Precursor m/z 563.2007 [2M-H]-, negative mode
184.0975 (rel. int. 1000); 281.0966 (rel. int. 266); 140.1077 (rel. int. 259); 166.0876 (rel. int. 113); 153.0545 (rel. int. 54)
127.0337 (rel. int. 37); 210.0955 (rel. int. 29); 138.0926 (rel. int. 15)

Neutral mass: 282.1038
Suggest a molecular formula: C13H18N2O3S
Which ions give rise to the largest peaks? 281.0966 C13H17N2O3S-, 184.0975 C9H14NO3-, 166.0876 C9H12NO2-, 153.0545 C8H9O3-, 140.1077 C8H14NO-, 127.0337 C5H7N2S-
Tentative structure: CN(Cc1cscn1)C(=O)C1CCCC(C(=O)O)C1
Instrument: Bruker timsTOF Pro 2
Energy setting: 60 eV
Collision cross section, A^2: 232.0
